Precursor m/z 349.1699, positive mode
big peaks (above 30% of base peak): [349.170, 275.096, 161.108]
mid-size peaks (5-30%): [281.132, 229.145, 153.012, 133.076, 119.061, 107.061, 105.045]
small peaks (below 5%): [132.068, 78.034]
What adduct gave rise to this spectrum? [M+H]+. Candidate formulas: C17H24N4O2S (+1.8 ppm), C14H22F6N2O (-2.9 ppm), C16H28O6S (+5.6 ppm); 58 CHNOPSFCl formulas within 10 ppm. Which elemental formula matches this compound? C17H24N4O2S. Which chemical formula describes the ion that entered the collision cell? C17H25N4O2S+. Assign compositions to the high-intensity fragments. 281.132 C14H21N2O2S+, 275.096 C13H15N4OS+, 161.108 C10H13N2+, 133.076 C8H9N2+, 107.061 C6H7N2+. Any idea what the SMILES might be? C1CN(c2ccc(S(=O)(=O)C(C)(C)C)nc2)CCC1n1ccnc1. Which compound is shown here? 5-[4-(1H-imidazol-1-yl)piperidin-1-yl]-2-(2-methylpropane-2-sulfonyl)pyridine. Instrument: Bruker timsTOF Pro 2. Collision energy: stepped 20/40/60 eV. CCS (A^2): 175.1.
